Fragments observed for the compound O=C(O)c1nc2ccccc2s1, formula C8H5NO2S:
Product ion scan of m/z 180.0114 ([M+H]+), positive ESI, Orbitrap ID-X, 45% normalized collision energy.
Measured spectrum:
+++ (over 30%): [134.0056 [C7H4NS+] 152.0161 [C7H6NOS+] 180.0112 [C8H6NO2S+]]
++ (5 to 30%): [86.0032 90.0335]
+ (up to 5%): [92.0491 124.0213]
